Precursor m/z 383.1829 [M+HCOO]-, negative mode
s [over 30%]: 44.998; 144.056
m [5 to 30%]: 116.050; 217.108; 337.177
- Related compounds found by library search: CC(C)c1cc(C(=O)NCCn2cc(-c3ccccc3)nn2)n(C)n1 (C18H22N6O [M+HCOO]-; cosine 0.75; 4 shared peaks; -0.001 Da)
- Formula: C18H22N6O
- What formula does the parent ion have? C19H23N6O3-
- Assigned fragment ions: 337.177 C18H21N6O-, 217.108 C11H13N4O-, 144.056 C8H6N3-
- Which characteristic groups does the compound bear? amide; benzene ring; pyrazole
- Top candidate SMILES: Cc1c(C(=O)NCCn2cc(-c3ccccc3)nn2)cnn1C(C)C
- Instrument: Orbitrap ID-X
- CE: 20% (normalized)
